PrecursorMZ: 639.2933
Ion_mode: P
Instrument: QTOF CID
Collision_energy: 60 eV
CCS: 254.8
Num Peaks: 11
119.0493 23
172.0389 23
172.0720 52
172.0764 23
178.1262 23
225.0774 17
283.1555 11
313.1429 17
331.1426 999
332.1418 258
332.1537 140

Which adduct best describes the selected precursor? [2M+Na]+
What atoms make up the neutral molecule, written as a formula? C19H20N2O2
Assigned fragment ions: 331.1426 C19H20N2NaO2+
Resolved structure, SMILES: O=C(NC1CC1c1ccccc1)NC1c2ccccc2CC1O
